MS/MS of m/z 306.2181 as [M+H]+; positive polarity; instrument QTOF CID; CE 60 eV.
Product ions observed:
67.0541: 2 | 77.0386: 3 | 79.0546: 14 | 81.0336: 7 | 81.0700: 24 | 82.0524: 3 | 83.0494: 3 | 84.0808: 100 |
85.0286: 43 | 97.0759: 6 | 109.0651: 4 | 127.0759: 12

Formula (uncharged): C17H27N3O2. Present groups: amide; piperidine; imidazole. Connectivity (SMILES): C(C)c1nccn1C1CCCN(C(=O)CCC2CCCO2)C1.
